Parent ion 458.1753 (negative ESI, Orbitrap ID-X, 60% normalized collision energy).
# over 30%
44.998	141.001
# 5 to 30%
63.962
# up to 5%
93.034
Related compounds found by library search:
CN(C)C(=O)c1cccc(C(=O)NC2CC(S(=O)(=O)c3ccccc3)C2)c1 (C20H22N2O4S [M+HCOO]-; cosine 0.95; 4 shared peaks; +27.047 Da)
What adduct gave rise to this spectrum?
[M+HCOO]-
Candidate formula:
C22H27N3O3S
Identify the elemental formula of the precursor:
C23H28N3O5S-
Peak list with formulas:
93.034 C6H5O-, 63.962 O2S-
Write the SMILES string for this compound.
O=C(Nc1ccc2c(c1)CCCN2S(=O)(=O)c1ccccc1)NC1CCCCC1
